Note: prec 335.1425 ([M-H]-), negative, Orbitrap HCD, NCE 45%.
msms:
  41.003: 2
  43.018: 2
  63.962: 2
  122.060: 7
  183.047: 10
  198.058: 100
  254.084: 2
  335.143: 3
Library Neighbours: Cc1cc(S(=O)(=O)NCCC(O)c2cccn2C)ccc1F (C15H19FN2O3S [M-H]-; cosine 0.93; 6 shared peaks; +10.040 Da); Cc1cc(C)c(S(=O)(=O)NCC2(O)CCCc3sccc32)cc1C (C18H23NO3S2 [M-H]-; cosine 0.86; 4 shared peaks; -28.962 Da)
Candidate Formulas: C17H24N2O3S (-2.9 ppm), C25H20O (-4.9 ppm), C10H24N8OS2 (-5.0 ppm); 27 CHNOPSFCl formulas within 5 ppm
Formula: C17H24N2O3S
Rdbe: 7
Smiles: Cc1cc(C)c(S(=O)(=O)NCCC(O)c2cccn2C)cc1C
